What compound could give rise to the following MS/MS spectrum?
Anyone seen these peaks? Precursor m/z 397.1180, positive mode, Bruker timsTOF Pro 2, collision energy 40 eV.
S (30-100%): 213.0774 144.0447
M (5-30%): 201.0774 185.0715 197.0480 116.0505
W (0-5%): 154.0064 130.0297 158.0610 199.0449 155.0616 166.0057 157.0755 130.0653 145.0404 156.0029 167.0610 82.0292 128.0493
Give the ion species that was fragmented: [M+H]+
Identify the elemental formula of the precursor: C19H18ClN6O2+
Single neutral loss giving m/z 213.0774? C8H9ClN2O
Formula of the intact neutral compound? C19H17ClN6O2
How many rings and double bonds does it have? 14
What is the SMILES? CNC(=O)c1ccc(NCc2nnc3n(C)c(=O)c4ccccc4n23)cc1Cl
Known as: 2-chloro-N-methyl-4-[({4-methyl-5-oxo-4H,5H-[1,2,4]triazolo[4,3-a]quinazolin-1-yl}methyl)amino]benzamide
